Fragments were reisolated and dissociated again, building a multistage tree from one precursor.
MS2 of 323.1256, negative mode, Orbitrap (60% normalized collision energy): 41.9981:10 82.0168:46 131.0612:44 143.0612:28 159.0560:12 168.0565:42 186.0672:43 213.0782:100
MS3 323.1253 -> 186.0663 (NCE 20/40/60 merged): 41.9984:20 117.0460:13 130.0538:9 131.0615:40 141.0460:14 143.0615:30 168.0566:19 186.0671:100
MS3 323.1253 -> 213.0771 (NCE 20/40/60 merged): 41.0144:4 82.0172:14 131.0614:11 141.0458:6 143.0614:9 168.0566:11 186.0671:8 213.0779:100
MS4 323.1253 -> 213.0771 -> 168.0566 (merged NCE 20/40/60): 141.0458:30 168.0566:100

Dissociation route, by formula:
C16H15N6O2- -(C6H7N3O)-> C10H8N3O-
C16H15N6O2- -(C5H6N2O)-> C11H9N4O- -(CH3NO)-> C10H6N3-
Which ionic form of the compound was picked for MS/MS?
[M-H]-
Q: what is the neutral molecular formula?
C16H16N6O2
Propose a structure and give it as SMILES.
c1ccc2[nH]c(C3=C(O)CN(CCc4nc(C)no4)C3=N)nc2c1
